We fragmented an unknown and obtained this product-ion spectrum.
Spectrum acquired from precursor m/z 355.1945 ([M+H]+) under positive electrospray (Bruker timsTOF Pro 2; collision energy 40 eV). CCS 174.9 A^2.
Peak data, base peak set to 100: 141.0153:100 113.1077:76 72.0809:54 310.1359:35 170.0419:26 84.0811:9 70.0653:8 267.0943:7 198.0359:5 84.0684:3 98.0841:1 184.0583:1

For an [M+H]+ ion, the uncharged species has mass 355.1945 - 1.0073 = 354.1872 Da.
Accurate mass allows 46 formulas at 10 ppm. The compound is C17H24F2N4O2 (+1.4 ppm, 7 rings plus double bonds).
Interpretation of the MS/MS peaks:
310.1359 C15H18F2N3O2+, loss of dimethylamine or ethylamine (C2H7N)
170.0419 C8H6F2NO+, loss of C9H19N3O
141.0153 C7H3F2O+, loss of C10H22N4O
113.1077 C6H13N2+, loss of C11H12F2N2O2
72.0809 C4H10N+, loss of C13H15F2N3O2
Rough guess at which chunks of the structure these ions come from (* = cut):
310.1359 *CCN1CCN(C(=O)CNC(=O)c2ccc(F)cc2F)CC1
170.0419 *CNC(=O)c1ccc(F)cc1F
141.0153 *C(=O)c1ccc(F)cc1F
72.0809 *CCN(C)C
Hence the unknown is C1CN(C(=O)CNC(=O)c2ccc(F)cc2F)CCN1CCN(C)C, corresponding to C17H24F2N4O2.
